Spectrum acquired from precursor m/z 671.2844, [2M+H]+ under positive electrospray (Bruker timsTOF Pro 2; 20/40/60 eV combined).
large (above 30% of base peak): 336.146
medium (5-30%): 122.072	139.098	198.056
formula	C18H17N5O2
fragments	336.146 C18H18N5O2+; 198.056 C12H8NO2+; 122.072 C6H8N3+
smiles	O=C(NCc1nnc2n1CCC2)c1cccnc1Oc1ccccc1
name	2-phenoxy-N-({5H,6H,7H-pyrrolo[2,1-c][1,2,4]triazol-3-yl}methyl)pyridine-3-carboxamide
